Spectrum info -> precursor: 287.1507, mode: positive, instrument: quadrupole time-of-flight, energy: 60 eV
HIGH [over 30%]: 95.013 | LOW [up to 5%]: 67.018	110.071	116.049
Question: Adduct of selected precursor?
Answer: [M+H]+
Question: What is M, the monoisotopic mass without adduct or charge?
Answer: 286.1430
Question: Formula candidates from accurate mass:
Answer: C15H18N4O2 (+1.6 ppm), C9H24Cl2N6 (-1.8 ppm), C10H18F4N4O (+6.1 ppm), C10H24FN2O4P (-8.2 ppm), C8H23N4O5P (+9.8 ppm); 23 CHNOPSFCl formulas within 10 ppm
Question: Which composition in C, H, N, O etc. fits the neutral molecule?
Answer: C15H18N4O2
Question: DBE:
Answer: 9
Question: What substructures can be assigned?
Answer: amide; piperidine; furan
Question: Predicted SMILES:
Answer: C(=O)(c1ccoc1)N1CCC(Nc2ccc(C)nn2)CC1
Question: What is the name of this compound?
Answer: N-[1-(furan-3-carbonyl)piperidin-4-yl]-6-methylpyridazin-3-amine
